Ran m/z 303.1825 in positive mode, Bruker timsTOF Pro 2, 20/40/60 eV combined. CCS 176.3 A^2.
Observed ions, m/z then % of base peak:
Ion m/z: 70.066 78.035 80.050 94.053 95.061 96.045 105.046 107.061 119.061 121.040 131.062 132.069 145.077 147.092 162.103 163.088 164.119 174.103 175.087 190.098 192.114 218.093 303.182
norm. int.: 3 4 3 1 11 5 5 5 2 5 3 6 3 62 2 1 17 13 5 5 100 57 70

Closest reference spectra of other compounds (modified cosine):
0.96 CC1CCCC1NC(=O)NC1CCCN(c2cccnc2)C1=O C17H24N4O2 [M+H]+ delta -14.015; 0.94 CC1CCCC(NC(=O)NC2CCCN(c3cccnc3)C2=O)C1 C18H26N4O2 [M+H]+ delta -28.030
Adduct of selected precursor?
[M+H]+
From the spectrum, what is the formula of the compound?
C16H22N4O2
What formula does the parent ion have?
C16H23N4O2+
Assign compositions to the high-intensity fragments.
218.093 C11H12N3O2+, 192.114 C10H14N3O+, 175.087 C10H11N2O+, 174.103 C10H12N3+, 164.119 C9H14N3+, 147.092 C9H11N2+, 132.069 C8H8N2+, 95.061 C5H7N2+
Please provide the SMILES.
O=C(NCCC1CC1)NC1CCCN(c2cccnc2)C1=O
Structure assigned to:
3-(2-cyclopropylethyl)-1-[2-oxo-1-(pyridin-3-yl)piperidin-3-yl]urea
